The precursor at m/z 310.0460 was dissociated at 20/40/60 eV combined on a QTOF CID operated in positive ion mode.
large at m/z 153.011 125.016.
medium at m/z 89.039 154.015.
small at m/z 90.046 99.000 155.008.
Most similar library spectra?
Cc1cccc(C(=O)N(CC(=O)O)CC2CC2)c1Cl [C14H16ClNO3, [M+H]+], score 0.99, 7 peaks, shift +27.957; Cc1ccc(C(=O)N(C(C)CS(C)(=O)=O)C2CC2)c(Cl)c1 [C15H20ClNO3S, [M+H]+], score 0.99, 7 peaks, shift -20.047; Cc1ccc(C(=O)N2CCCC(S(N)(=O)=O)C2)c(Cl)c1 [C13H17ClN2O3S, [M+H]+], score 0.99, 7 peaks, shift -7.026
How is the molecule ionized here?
[M+H]+
Which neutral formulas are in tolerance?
C7H17ClFN3O3S2 (+1.1 ppm), C16H11N3S2 (-2.3 ppm), C12H11ClF3NO3 (+2.5 ppm); 68 CHNOPSFCl formulas within 10 ppm
What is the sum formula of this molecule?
C12H11ClF3NO3
Which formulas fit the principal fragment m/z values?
89.039 C7H5+
Elucidated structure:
Cc1cccc(C(=O)NC(CC(=O)O)C(F)(F)F)c1Cl
